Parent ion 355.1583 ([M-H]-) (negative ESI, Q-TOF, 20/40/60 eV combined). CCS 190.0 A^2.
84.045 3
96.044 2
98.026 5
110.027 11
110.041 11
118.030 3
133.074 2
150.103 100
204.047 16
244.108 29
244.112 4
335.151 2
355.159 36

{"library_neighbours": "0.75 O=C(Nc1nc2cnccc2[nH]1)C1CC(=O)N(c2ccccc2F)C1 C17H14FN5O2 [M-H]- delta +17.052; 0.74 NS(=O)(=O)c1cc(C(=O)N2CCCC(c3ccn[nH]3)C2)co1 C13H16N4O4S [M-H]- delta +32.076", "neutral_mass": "356.1649", "formula": "C19H21FN4O2", "precursor_ion": "C19H20FN4O2-", "fragments": "244.108 C13H14N3O2-; 204.047 C11H7FNO2-; 150.103 C8H12N3-", "groups": "amide, lactam, benzene ring, piperidine, pyrazole, aryl fluoride", "smiles": "O=C(C1CC(=O)N(c2ccccc2F)C1)N1CCC(c2ccn[nH]2)CC1"}
